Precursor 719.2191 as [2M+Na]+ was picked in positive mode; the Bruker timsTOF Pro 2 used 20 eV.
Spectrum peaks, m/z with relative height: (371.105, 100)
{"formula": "C17H20N2O4S"}
